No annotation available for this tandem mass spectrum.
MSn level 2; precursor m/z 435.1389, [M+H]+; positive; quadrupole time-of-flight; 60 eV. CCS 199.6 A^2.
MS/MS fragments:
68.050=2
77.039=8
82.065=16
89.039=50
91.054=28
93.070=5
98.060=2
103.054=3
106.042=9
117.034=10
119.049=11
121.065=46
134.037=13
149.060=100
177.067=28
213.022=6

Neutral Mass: 434.1312
Fragments: 149.060 C9H9O2+, 121.065 C8H9O+, 89.039 C7H5+
Formula: C21H23FN2O5S
Smiles: COC(=O)Cc1ccc(S(=O)(=O)N2CCC(C(=O)Nc3ccc(F)cc3)CC2)cc1
